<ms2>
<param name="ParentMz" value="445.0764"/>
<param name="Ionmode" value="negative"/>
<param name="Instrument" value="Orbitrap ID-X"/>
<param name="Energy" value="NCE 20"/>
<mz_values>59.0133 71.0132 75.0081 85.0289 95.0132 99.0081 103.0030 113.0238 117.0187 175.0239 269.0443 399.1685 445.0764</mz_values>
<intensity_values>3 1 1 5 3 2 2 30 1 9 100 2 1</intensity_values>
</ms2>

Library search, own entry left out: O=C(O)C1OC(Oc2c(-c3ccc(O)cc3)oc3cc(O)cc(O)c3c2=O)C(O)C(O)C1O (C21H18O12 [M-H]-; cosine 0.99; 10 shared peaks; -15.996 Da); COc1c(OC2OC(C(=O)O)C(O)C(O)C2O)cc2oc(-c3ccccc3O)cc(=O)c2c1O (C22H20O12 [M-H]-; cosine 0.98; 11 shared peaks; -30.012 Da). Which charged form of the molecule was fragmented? [M-H]-. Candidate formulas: C14H20F6O7S (+0.6 ppm), C21H18O11 (-2.8 ppm), C17H13F2N8O3P (+4.6 ppm); 183 CHNOPSFCl formulas within 5 ppm. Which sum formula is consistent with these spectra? C21H18O11. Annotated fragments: 269.0443 C15H9O5-; 175.0239 C6H7O6-; 113.0238 C5H5O3-. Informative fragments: 175.0239 = glucuronate minus water; 113.0238 = hexuronic-acid or hexose ring fragment; 59.0133 = acetate or sugar cross-ring ion. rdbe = 13. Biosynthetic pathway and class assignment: Shikimates and Phenylpropanoids > Flavonoids. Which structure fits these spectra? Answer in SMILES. O=C(O)C1OC(Oc2cc3oc(-c4ccccc4)cc(=O)c3c(O)c2O)C(O)C(O)C1O. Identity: Baicalin. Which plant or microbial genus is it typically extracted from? Scutellaria.
